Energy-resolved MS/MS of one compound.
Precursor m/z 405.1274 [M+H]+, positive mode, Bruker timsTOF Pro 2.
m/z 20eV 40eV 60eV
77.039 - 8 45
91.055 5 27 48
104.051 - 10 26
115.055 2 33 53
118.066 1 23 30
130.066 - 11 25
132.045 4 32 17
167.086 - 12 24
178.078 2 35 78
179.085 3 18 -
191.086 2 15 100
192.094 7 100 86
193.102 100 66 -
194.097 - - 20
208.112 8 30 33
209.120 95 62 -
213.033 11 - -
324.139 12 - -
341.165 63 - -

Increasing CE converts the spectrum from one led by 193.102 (C15H13+) to one led by 191.086 (C15H11+).
{"fragments": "208.112 C15H14N+; 194.097 C14H12N+; 193.102 C15H13+; 192.094 C15H12+; 191.086 C15H11+; 178.078 C14H10+; 167.086 C13H11+; 132.045 C8H6NO+", "formula": "C23H20N2O3S", "smiles": "c1ccc2c(c1)C(c1ccccc1)N(S(=O)(=O)Cc1noc3ccccc13)CC2", "name": "(1S)-2-[(1,2-benzoxazol-3-yl)methanesulfonyl]-1-phenyl-1,2,3,4-tetrahydroisoquinoline"}
